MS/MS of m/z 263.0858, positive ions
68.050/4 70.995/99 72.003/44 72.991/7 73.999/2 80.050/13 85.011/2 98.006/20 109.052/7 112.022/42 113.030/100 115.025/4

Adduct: [M+H]+
Neutral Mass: 262.0776
Formula: C13H14N2O2S
Name: N-{4-[(2-methyl-1,3-thiazol-5-yl)methoxy]phenyl}acetamide
Smiles: CC(=O)Nc1ccc(OCc2cnc(C)s2)cc1
Instrument: Bruker timsTOF Pro 2
Collision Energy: 60 eV
Ccs: 150.6
